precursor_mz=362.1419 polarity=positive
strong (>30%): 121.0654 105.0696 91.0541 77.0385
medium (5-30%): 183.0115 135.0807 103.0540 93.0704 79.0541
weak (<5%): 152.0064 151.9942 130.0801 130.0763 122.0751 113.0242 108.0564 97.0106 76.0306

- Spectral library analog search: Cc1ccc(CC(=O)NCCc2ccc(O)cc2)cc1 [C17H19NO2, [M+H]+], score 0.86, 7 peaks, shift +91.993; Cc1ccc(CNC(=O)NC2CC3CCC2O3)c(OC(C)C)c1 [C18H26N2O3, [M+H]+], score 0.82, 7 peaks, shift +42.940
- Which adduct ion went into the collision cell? [M+H]+
- Monoisotopic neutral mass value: 361.1348
- Formula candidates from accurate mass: C19H23NO4S (-0.4 ppm), C11H22ClF2N5O4 (+4.9 ppm), C15H19N7O2S (+7.0 ppm); 79 CHNOPSFCl formulas within 10 ppm
- Formula: C19H23NO4S
- Major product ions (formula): 121.0654 C8H9O+, 105.0696 C8H9+, 77.0385 C6H5+
- What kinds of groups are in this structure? amide; sulfone; benzene ring
- Putative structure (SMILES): CCCOc1ccc(CNC(=O)c2ccccc2S(C)(=O)=O)c(C)c1
- Instrument: Bruker timsTOF Pro 2
- Collision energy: 60 eV
- CCS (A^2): 182.2
